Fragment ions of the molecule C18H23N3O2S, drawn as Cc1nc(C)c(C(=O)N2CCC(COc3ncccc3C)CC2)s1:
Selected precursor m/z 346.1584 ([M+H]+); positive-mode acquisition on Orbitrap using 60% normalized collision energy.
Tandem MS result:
70.9946=11
98.0960=13
110.0597=8
112.0212=46
140.0161=100
